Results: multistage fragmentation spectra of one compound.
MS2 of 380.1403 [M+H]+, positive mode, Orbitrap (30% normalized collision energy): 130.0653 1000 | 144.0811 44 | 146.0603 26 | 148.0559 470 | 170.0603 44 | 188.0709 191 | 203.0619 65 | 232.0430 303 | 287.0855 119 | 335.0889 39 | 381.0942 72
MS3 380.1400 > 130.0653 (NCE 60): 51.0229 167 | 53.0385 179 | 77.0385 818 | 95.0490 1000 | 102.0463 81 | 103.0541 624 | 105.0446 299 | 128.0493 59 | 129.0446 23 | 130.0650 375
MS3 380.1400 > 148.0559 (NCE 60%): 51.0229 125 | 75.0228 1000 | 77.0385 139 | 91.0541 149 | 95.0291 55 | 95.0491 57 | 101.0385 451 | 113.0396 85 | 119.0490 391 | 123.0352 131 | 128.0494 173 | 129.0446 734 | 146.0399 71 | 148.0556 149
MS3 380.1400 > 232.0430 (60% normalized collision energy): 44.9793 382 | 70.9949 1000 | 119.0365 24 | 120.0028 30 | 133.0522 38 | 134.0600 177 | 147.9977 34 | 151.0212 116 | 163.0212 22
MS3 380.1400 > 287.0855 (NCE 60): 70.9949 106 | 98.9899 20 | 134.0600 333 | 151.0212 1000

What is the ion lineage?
C21H19FN3O3+ -(C12H11FN2O3)-> C9H8N+
C21H19FN3O3+ -(C12H12N2O3)-> C9H7FN+
{"formula": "C21H18FN3O3", "smiles": "O=C(Cn1ccc2ccc(F)cc21)NC(Cc1c[nH]c2ccccc12)C(=O)O"}
